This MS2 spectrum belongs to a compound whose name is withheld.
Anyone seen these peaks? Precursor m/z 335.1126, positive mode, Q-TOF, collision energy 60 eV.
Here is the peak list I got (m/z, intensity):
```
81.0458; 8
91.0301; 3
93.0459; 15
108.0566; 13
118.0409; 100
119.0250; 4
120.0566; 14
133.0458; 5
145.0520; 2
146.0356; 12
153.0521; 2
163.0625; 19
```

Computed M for [M+H]+: 335.1126 - 1.0073 = 334.1053
formula_candidates=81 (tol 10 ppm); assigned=C16H13F3N4O; error=+3.5 ppm; rdbe=11
So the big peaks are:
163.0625 C7H7N4O+, loss of C9H7F3
146.0356 C7H4N3O+, loss of C9H10F3N
We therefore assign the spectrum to CC(NC(=O)c1ccc2nncn2c1)c1ccc(C(F)(F)F)cc1, a compound of formula C16H13F3N4O.
